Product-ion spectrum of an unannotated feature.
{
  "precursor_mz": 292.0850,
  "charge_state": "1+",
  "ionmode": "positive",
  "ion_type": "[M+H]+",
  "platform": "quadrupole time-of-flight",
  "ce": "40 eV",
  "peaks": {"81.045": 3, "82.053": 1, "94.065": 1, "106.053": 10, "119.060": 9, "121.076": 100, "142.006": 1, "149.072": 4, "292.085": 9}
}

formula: C14H14ClN3O2
smiles: O=C(Nc1ccc(O)c(Cl)c1)C1CCn2ccnc2C1
